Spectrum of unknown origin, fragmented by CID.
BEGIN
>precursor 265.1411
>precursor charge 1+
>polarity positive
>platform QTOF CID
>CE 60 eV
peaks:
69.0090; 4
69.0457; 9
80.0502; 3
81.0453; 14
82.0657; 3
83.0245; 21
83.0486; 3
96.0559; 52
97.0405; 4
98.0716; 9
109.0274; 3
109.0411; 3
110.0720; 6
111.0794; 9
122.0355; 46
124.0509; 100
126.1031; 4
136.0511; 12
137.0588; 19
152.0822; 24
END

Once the [M+H]+ adduct is accounted for, M = 265.1411 - 1.0073 = 264.1338 Da.
Mass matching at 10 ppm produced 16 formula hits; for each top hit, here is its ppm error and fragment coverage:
C13H19F3O2 +0.4 ppm, 60%
C11H16N6O2 +1.3 ppm, 100%
C8H17FN6O3 -3.0 ppm, 60%
C15H20O4 -8.8 ppm, 83%
C12H25O2PS +9.6 ppm, 73%
m/z 83.0245 fits C3H3N2O+ from C11H16N6O2 but has no sub-formula in C15H20O4.
Fragment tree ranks C11H16N6O2 first (+1.3 ppm, RDBE 7).
My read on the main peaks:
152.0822 C7H10N3O+, loss of C4H7N3O
136.0511 C6H6N3O+, loss of C5H11N3O
124.0509 C5H6N3O+, loss of C6H11N3O
122.0355 C5H4N3O+, loss of C6H13N3O
96.0559 C4H6N3+, loss of C7H11N3O2
83.0245 C3H3N2O+, loss of C8H14N4O
81.0453 C4H5N2+, loss of C7H12N4O2
These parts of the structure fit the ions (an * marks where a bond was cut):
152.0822 *C(=O)Nc1cc(CC)nn1C
124.0509 *C(=O)Nc1cc(*)nn1C
122.0355 *C(=O)Nc1cc(*)nn1C
96.0559 *Nc1cc(*)nn1C
It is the C11H16N6O2 compound drawn as CCc1cc(NC(=O)NCc2nc(C)no2)n(C)n1.
Closely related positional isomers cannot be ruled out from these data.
